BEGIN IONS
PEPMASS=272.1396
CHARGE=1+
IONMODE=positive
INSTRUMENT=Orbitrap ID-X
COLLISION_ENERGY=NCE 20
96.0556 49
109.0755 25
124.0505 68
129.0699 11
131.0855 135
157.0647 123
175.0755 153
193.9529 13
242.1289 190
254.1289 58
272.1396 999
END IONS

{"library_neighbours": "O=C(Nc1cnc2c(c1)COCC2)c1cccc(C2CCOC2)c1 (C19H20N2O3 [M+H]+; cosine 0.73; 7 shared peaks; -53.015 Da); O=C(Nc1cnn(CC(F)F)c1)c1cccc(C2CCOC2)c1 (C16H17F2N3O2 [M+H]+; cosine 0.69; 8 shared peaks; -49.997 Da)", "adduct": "[M+H]+", "neutral_mass": "271.1321", "formula": "C15H17N3O2", "fragments": "254.1289 C15H16N3O+, 242.1289 C14H16N3O+, 175.0755 C11H11O2+, 157.0647 C11H9O+, 131.0855 C10H11+, 124.0505 C5H6N3O+, 96.0556 C4H6N3+", "smiles": "c1c(NC(=O)c2cccc(C3CCOC3)c2)cnn1C", "name": "N-(1-methyl-1H-pyrazol-4-yl)-3-(oxolan-3-yl)benzamide"}
